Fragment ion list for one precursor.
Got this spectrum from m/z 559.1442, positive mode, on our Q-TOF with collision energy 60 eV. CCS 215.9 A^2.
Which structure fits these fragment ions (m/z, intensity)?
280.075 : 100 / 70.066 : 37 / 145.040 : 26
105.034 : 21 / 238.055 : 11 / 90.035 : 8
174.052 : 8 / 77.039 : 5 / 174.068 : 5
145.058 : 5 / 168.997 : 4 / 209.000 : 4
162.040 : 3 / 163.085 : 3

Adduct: [2M+H]+
Precursor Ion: C24H27N6O6S2+
Formula: C12H13N3O3S
Smiles: C1CCN(S(=O)(=O)c2cccc(-c3nnco3)c2)C1
Name: 2-[3-(pyrrolidine-1-sulfonyl)phenyl]-1,3,4-oxadiazole
